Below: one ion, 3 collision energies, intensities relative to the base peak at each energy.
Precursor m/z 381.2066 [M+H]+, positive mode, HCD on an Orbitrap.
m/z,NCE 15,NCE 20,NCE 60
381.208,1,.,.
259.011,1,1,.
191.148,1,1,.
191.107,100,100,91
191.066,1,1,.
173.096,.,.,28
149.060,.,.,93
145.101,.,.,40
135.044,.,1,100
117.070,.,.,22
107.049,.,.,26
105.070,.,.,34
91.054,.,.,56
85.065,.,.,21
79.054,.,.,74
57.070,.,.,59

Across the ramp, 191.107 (C12H15O2+) is the base peak at the low end and 135.044 (C8H7O2+) at the high end.
Question: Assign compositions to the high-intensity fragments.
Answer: 191.107 C12H15O2+, 173.096 C12H13O+, 149.060 C9H9O2+, 145.101 C11H13+, 135.044 C8H7O2+, 117.070 C9H9+, 107.049 C7H7O+, 105.070 C8H9+
Question: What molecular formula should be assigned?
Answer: C24H28O4
Question: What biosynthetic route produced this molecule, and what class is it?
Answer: Polyketides; Cyclic polyketides; Phthalide derivatives
Question: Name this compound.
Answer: Levistilide A
Question: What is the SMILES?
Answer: CCCC=C1OC(=O)C2=C1CCC1C3C=C4C(=O)OC(=CCCC)C4(CC3)C21
Question: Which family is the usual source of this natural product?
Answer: Apiaceae
